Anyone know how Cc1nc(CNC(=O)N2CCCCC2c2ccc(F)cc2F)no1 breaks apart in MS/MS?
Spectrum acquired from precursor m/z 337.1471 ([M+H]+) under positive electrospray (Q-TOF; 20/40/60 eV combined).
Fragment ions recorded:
224.089	999
127.036	971
114.067	397
153.052	260
196.094	163
181.047	91
179.067	85
133.045	85
82.066	79
164.043	74
198.110	51
337.148	48
151.036	45
181.083	38
140.033	29
141.052	25
CCS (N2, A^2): 174.0
